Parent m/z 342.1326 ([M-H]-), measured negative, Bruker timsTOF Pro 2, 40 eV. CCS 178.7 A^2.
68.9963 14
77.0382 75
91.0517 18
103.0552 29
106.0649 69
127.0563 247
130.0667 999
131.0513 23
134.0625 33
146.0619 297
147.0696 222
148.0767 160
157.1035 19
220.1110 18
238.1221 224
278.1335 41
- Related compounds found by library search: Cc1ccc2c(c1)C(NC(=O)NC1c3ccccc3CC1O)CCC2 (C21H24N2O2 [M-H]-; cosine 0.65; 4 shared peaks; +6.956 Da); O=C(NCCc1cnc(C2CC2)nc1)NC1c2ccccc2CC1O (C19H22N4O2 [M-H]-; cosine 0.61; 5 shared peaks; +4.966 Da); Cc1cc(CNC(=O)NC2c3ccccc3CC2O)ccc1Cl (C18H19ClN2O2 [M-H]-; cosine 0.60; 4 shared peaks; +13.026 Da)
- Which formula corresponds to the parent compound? C17H20F3NO3
- Structure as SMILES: FC(F)(F)C1CCCCC1NC(=O)CCc1ccc(C(=O)O)cc1
- Name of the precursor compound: 4-(2-{[2-(trifluoromethyl)cyclohexyl]carbamoyl}ethyl)benzoic acid
